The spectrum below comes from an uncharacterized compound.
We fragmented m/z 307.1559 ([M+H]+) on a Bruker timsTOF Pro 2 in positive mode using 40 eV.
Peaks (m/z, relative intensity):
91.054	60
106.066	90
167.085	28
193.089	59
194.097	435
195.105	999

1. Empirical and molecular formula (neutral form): C18H18N4O
2. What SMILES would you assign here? c1c(Cn2cccn2)cccc1NC(C(N)=O)c1ccccc1
